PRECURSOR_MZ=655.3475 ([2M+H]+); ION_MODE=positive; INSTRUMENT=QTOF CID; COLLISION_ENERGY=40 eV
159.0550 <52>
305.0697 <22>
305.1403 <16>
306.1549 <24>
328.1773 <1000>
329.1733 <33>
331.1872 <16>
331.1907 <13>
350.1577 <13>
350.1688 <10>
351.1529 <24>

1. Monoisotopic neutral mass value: 327.1695
2. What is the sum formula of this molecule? C17H21N5O2
3. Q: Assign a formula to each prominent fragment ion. 328.1773 C17H22N5O2+, 159.0550 C9H7N2O+
4. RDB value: 10
5. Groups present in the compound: amide; urea; pyridine; piperidine; imidazole
6. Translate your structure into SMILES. Cc1ccn2cc(C(=O)N3CCC(N4CCNC4=O)CC3)nc2c1
